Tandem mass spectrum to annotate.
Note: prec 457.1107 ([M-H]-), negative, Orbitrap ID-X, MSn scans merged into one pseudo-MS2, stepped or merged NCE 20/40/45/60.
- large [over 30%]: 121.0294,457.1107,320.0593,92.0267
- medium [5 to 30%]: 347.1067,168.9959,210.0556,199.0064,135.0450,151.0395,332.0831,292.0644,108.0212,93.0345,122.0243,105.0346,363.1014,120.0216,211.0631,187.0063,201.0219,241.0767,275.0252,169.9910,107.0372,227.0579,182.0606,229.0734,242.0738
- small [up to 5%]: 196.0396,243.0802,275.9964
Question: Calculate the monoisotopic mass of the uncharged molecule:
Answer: 458.1181
Question: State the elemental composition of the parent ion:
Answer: C19H25N2O7S2-
Question: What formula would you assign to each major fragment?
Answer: 320.0593 C15H14NO5S-, 121.0294 C7H5O2-, 92.0267 C6H4O-
Question: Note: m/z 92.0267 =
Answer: C6H4O-
Question: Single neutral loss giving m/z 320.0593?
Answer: C4H11NO2S
Question: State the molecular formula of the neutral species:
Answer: C19H26N2O7S2
Question: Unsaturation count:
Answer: 8
Question: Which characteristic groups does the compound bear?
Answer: methoxy; aniline nitrogen; sulfonamide; benzene ring
Question: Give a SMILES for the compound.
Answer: CCN(CC)S(=O)(=O)c1ccc(OC)c(NS(=O)(=O)c2cc(OC)ccc2OC)c1
